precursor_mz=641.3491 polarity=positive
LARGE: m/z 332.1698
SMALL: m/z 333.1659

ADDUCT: [2M+Na]+
NEUTRAL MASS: 309.1801
FORMULA: C14H23N5O3
INSTRUMENT: Bruker timsTOF Pro 2
COLLISION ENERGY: 20 eV
CCS: 252.3
